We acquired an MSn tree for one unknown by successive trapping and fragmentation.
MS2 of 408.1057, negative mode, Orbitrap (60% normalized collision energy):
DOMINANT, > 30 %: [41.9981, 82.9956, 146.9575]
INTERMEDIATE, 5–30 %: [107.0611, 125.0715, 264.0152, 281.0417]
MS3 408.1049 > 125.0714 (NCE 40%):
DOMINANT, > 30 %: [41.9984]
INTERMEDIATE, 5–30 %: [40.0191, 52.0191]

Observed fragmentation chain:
C18H22N3O4S2- -(C12H13NO3S2)-> C6H9N2O-
1. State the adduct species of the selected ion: [M-H]-
2. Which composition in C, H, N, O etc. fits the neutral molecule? C18H23N3O4S2
3. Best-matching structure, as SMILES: CC(NC(=O)CCCCC(N)=O)c1ccccc1NS(=O)(=O)c1cccs1
